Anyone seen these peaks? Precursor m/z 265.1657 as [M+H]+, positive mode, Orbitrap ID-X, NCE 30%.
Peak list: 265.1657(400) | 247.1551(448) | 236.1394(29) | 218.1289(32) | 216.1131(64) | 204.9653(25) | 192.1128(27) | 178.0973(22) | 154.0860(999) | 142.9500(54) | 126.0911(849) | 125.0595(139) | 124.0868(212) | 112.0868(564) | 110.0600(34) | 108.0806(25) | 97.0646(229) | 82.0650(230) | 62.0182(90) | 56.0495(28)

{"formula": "C13H20N4O2", "groups": "amide; secondary amine; pyrrolidine; pyrazole", "smiles": "O1CCC2CNCC2(C(=O)Nc2cnn(C)c2C)C1"}
